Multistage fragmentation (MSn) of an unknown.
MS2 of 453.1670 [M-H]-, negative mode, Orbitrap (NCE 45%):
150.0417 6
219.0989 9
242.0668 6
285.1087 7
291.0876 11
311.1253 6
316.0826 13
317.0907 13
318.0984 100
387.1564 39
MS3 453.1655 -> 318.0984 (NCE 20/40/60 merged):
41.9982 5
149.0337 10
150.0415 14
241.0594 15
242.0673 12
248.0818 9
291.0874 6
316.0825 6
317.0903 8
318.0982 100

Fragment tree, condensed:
C25H21N6O3- -(C8H9NO)-> C17H12N5O2-
- From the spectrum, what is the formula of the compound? C25H22N6O3
- What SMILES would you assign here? C(=O)(C#CC)N1CCC(n2c(=O)n(-c3ccc(Oc4ccccc4)cc3)c3c(N)ncnc32)C1
- Putative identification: Tirabrutinib
